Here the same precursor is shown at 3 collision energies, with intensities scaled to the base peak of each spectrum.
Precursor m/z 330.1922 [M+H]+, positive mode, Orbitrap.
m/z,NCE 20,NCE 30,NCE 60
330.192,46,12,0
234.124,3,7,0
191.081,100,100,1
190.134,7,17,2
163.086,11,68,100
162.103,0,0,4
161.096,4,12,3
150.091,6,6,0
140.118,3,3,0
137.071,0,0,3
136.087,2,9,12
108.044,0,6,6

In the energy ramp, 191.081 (C10H11N2O2+) starts as the base peak and 163.086 (C9H11N2O+) ends as it.
FORMULA: C17H23N5O2
SMILES: C(Cn1nc(C)cc1C)NC(=O)C(C)n1nc2c(cc1=O)CCC2
